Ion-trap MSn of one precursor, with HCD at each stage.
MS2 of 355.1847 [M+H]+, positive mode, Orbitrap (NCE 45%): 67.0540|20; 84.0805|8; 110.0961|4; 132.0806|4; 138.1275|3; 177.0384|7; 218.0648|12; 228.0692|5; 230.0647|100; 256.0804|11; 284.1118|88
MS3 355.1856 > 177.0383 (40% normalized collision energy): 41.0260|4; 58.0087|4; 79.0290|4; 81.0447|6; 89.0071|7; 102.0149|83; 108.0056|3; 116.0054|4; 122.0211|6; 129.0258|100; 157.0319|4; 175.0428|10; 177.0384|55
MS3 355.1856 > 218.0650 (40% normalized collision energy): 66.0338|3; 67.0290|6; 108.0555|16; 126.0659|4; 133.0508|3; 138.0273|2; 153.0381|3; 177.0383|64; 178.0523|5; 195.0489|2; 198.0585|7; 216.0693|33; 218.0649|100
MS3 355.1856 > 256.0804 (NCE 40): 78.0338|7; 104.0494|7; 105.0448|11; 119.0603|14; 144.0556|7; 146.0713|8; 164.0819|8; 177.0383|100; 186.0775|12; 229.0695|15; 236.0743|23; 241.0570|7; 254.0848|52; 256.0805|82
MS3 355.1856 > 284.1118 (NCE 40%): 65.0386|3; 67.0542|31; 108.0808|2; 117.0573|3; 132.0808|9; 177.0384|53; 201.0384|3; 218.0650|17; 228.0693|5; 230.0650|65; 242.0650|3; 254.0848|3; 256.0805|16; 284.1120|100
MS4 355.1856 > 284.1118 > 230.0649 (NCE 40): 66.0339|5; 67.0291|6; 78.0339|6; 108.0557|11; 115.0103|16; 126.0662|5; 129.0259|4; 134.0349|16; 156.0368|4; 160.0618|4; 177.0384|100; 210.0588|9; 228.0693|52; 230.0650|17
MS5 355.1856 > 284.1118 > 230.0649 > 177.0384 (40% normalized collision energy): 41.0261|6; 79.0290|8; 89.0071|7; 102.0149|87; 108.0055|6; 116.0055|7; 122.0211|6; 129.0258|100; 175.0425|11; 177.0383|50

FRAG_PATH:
C16H22F3N6+ -(C9H15N)-> C7H7F3N5+
C16H22F3N6+ -(C6H13N)-> C10H9F3N5+
C16H22F3N6+ -(C4H9N)-> C12H13F3N5+ -(C4H6)-> C8H7F3N5+ -(C3H3N)-> C5H4F3N4+
Which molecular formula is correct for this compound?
C16H21F3N6
Propose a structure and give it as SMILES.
Cc1cc(N2CCCC(N3CCCC3)C2)n2nc(C(F)(F)F)nc2n1
